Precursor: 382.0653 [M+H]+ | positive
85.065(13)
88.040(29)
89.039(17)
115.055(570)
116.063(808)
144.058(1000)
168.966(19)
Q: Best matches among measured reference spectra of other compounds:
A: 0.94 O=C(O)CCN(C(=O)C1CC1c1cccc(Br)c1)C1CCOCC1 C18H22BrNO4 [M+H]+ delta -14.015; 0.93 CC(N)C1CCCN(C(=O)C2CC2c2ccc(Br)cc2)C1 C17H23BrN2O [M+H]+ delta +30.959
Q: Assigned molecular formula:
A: C17H20BrNO4
Q: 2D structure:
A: O=C(O)CN(C(=O)C1CC1c1cccc(Br)c1)C1CCOCC1
Q: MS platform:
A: Bruker timsTOF Pro 2
Q: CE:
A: 60 eV
Q: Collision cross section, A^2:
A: 180.8
